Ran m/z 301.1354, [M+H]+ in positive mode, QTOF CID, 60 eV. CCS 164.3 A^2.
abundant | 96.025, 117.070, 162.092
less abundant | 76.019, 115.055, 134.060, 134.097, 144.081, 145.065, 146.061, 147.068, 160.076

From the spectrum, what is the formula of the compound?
C17H17FN2O2
Which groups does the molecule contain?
amide, methoxy, benzene ring, pyridine, aryl fluoride
Identify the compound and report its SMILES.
COc1ccc(C)c2c1N(C(=O)c1ccc(F)cn1)CCC2
